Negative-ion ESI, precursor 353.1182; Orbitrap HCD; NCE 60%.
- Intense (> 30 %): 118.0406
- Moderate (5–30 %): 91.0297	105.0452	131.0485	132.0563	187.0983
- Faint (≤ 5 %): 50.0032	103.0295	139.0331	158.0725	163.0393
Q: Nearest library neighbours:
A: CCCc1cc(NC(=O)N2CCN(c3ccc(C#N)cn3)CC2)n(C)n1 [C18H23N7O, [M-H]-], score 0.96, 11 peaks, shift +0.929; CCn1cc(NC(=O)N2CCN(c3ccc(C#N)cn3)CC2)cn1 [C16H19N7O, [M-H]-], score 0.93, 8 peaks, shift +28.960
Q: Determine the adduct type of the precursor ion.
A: [M-H]-
Q: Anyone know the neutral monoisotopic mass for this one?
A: 354.1263
Q: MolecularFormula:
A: C17H18N6OS
Q: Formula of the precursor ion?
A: C17H17N6OS-
Q: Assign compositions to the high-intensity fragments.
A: 187.0983 C10H11N4-; 132.0563 C7H6N3-; 131.0485 C7H5N3-; 118.0406 C6H4N3-; 91.0297 C5H3N2-
Q: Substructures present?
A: nitrile; urea; pyridine; piperazine; thiazole
Q: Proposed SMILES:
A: N1(c2ccc(C#N)cn2)CCN(C(=O)Nc2nc(C3CC3)cs2)CC1
